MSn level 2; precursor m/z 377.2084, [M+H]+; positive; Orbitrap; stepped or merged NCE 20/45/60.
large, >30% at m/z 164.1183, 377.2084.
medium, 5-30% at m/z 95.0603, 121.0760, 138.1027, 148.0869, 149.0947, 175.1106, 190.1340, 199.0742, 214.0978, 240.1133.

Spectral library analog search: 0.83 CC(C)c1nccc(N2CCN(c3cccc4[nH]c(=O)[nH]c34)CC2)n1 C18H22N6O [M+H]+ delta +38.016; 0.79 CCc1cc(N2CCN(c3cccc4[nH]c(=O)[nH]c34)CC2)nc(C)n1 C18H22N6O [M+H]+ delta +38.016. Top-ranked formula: C21H24N6O. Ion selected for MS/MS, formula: C21H25N6O+. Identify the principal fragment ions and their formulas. 199.0742 C11H9N3O+, 190.1340 C11H16N3+, 164.1183 C9H14N3+. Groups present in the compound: benzene ring, piperazine, pyrimidine. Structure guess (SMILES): c1ccccc1-c1n[nH]c(=O)cc1N1CCN(c2ccnc(C(C)C)n2)CC1.
